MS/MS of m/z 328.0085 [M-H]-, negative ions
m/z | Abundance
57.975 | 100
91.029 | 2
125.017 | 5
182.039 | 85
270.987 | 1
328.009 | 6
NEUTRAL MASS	329.0156
FORMULA	C13H13Cl2N3OS
FRAGMENTS	182.039 C7H8N3OS-, 57.975 CNS-
SMILES	CNC(=O)C1=C(C)NC(=S)NC1c1ccc(Cl)cc1Cl
INSTRUMENT	Orbitrap ID-X
COLLISION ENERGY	merged NCE 15/20/60
